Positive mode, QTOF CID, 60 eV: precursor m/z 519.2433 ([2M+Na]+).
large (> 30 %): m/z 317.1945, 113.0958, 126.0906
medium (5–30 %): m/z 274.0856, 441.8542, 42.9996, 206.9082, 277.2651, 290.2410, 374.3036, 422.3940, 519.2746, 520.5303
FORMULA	C12H16N4O2
FRAGMENTS	126.0906 C7H12NO+
SMILES	Cc1occ(C)c1C(=O)NCc1nnc(C)n1C
NAME	N-[(4,5-dimethyl-4H-1,2,4-triazol-3-yl)methyl]-2,4-dimethylfuran-3-carboxamide
